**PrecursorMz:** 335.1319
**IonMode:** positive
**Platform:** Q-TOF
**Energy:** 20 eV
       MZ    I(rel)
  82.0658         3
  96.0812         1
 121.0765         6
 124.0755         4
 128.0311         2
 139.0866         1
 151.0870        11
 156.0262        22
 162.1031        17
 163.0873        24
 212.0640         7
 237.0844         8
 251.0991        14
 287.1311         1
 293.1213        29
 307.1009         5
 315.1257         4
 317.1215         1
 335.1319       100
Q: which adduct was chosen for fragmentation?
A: [M+H]+
Q: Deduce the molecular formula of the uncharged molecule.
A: C16H16F2N4O2
Q: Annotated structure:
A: Cc1nnc(C23CCC2CCN3C(=O)c2ccc(C(F)F)nc2)o1
